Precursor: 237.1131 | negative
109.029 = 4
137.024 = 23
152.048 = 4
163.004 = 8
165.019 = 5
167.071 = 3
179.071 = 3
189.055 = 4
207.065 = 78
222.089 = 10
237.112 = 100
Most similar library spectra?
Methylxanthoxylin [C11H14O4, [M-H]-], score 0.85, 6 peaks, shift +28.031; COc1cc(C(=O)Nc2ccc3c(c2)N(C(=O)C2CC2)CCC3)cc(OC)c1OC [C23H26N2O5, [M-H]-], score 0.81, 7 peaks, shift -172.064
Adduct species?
[M-H]-
Formula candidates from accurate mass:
C11H20F2OS (+0.4 ppm), C13H18O4 (-0.6 ppm), C8H19ClN4O2 (+3.0 ppm), C6H18N6O2S (-3.4 ppm), C7H19N4O3P (+3.8 ppm)
Which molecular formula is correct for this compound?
C13H18O4
Precursor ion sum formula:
C13H17O4-
Main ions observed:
222.089 C12H14O4-; 207.065 C11H11O4-; 189.055 C11H9O3-; 165.019 C8H5O4-; 152.048 C8H8O3-; 137.024 C7H5O3-; 109.029 C6H5O2-
Unsaturation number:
5
Biosynthetic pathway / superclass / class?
Polyketides; Phloroglucinols; Acyl phloroglucinols
Key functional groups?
ketone, phenol, methoxy, benzene ring
Proposed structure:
CCCC(=O)c1c(OC)cc(O)c(CC)c1O
What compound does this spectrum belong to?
Deoxyphomalone
Documented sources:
Leptosphaeria etheridgei
Instrument:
Orbitrap ID-X
Energy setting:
NCE 20/45/60 merged
